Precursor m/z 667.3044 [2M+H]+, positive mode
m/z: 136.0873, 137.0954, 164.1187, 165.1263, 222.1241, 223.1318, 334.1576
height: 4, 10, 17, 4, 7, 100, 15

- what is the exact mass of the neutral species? 333.1489
- Suggest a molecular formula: C17H20FN3O3
- Assigned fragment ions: 222.1241 C11H16N3O2+; 164.1187 C9H14N3+; 136.0873 C7H10N3+
- What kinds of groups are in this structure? ester; methoxy; benzene ring; aryl fluoride
- Any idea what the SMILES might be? COC(=O)C1CCc2nnc(C(C)Oc3ccccc3F)n2CC1
- Instrument: Bruker timsTOF Pro 2
- CE: 60 eV
- Collision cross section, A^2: 262.9
